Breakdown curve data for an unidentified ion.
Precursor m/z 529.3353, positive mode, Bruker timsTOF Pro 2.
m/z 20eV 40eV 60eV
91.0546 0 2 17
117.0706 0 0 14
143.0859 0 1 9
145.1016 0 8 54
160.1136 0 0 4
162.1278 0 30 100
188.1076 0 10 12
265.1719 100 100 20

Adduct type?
[2M+H]+
Which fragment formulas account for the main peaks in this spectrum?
162.1278 C11H16N+; 145.1016 C11H13+; 91.0546 C7H7+
Which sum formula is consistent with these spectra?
C15H21FN2O
Any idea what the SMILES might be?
C(CF)CNC(=O)N1CCC(Cc2ccccc2)C1
Annotated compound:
3-benzyl-N-(3-fluoropropyl)pyrrolidine-1-carboxamide
